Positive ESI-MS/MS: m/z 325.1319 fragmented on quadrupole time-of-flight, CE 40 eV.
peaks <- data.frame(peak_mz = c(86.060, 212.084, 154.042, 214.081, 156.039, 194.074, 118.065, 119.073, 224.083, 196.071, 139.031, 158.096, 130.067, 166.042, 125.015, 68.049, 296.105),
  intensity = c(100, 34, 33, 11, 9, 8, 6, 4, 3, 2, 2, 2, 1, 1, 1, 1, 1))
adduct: [M+H]+
neutral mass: 324.1241
fragments: 212.084 C11H15ClNO+; 194.074 C11H13ClN+; 154.042 C8H9ClN+; 118.065 C8H8N+; 86.060 C4H8NO+
formula: C16H21ClN2O3
rdbe: 7
smiles: CC1COC(c2ccccc2Cl)CN1C(=O)C1CNCCO1
